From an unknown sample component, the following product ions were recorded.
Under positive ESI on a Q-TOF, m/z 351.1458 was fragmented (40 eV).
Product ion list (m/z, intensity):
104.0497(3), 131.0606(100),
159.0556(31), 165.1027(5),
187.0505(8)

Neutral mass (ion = [M+H]+): 351.1458 - 1.0073 = 350.1385 Da.
Only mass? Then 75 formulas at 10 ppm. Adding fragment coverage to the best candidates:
C12H18N10OS -0.2 ppm, 100%
C16H19FN4O4 -1.5 ppm, 100%
C19H18N4O3 +1.8 ppm, 100%
C17H23N2O4P -2.9 ppm, 100%
Candidate C19H18N4O3 preferred (+1.8 ppm, RDBE 13); candidates such as C12H18N10OS achieve the same coverage only with more heteroatom kinds.
Major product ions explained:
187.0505 C10H7N2O2+, loss of C9H12N2O
165.1027 C9H13N2O+, loss of C10H6N2O2
159.0556 C9H7N2O+, loss of C10H12N2O2
131.0606 C8H7N2+, loss of C11H12N2O3
For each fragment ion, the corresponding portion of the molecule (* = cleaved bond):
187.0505 *C(=O)Cn1c(=O)cnc2ccccc21
165.1027 *Nc1ccc(N(C)C(C)=O)cc1
159.0556 *Cn1c(=O)cnc2ccccc21
All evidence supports C19H18N4O3 with the connectivity CC(=O)N(C)c1ccc(NC(=O)Cn2c(=O)cnc3ccccc32)cc1.
